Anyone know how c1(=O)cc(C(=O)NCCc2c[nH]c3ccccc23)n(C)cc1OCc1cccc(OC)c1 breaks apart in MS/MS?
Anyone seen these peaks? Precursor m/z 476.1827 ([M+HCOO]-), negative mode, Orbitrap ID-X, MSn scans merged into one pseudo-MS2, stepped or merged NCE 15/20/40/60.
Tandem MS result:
41.998: 100; 185.072: 74; 430.177: 68; 123.033: 65; 94.030: 25; 309.112: 16; 244.098: 14; 122.025: 14
180.054: 12; 230.082: 11; 229.074: 5; 167.046: 5
